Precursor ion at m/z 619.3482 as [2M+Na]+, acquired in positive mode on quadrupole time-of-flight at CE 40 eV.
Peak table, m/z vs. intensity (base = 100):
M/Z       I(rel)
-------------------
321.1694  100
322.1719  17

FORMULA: C17H22N4O
PRECURSOR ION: C34H44N8NaO2+
FRAGMENTS: 321.1694 C17H22N4NaO+
